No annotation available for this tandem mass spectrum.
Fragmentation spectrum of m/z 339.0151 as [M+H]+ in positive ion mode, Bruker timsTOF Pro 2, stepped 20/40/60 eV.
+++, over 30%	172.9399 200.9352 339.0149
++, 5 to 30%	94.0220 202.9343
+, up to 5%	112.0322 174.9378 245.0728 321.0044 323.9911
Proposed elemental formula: C14H12BrFN2O2. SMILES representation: COc1ncc(C)cc1NC(=O)c1ccc(F)cc1Br.
